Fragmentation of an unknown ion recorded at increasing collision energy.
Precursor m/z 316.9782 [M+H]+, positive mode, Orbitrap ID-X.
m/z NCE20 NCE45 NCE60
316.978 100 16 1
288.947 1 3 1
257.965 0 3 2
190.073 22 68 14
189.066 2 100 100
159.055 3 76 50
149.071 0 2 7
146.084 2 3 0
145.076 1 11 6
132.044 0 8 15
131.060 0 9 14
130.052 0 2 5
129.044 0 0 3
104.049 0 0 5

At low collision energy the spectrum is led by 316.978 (C10H10IN2O2+); at high energy, 189.066 (C10H9N2O2+) takes over.
Fragments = 190.073 C10H10N2O2+, 189.066 C10H9N2O2+, 159.055 C9H7N2O+, 145.076 C9H9N2+, 131.060 C8H7N2+
Formula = C10H9IN2O2
Smiles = COC(=O)c1ccc2c(I)n(C)nc2c1
Name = Methyl 3-iodo-2-methyl-2H-indazole-6-carboxylate
